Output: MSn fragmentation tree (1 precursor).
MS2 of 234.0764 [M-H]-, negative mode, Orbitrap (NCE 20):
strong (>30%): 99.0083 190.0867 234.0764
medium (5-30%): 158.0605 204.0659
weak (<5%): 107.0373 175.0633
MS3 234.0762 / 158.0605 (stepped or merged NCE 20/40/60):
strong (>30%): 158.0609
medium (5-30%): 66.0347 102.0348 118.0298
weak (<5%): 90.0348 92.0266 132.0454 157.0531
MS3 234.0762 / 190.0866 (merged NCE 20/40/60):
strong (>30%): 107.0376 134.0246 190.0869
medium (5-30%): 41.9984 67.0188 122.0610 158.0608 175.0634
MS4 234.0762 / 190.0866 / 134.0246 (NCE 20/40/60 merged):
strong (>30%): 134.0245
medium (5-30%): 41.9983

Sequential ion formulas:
C12H12NO4-, minus C2H4O3 gives C10H8NO-
C12H12NO4-, minus CO2 gives C11H12NO2-, minus C4H8 gives C7H4NO2-
- Which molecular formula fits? C12H13NO4
- Propose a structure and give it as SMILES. c1ccc(N2CC(C(=O)O)CC2=O)c(OC)c1
